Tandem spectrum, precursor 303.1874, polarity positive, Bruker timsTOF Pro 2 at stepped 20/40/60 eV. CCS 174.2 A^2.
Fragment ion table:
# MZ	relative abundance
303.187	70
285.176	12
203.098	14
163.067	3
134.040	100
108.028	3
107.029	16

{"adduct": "[M+H]+", "formula": "C18H23FN2O", "smiles": "N#Cc1cc(CN2CCCC2C2CCCCC2O)ccc1F"}
